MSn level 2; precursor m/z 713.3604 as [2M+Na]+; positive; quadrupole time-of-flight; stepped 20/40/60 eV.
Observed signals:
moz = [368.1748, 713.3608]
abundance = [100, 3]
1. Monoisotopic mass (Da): 345.1853
2. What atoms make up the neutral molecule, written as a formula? C19H24FN3O2
